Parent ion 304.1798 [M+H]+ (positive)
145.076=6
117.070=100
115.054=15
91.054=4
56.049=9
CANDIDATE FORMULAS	C12H25N5O2S (-1.2 ppm), C12H22F5N3 (-2.9 ppm), C20H21N3 (-3.4 ppm), C14H26ClN3O2 (+3.9 ppm), C13H26N3O3P (+4.4 ppm); 7 CHNOPSFCl formulas within 5 ppm
FORMULA	C20H21N3
PRECURSOR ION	C20H22N3+
FRAGMENTS	145.076 C9H9N2+, 117.070 C9H9+, 115.054 C9H7+, 91.054 C7H7+, 56.049 C3H6N+
SMILES	Cc1nc2ccccc2n1C1CN(C2Cc3ccccc3C2)C1
INSTRUMENT	Orbitrap ID-X
COLLISION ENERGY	NCE 60
